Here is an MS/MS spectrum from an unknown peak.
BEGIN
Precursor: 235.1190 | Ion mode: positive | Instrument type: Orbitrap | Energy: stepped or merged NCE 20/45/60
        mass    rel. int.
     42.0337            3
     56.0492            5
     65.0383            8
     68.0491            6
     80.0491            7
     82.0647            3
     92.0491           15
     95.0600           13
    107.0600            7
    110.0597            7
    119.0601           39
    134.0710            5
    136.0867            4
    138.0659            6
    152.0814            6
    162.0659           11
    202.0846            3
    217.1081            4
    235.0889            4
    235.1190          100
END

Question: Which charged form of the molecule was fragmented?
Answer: [M+H]+
Question: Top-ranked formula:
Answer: C11H14N4O2
Question: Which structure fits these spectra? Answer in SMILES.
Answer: CCc1nccn1-c1c(C(=O)O)c(C)nn1C
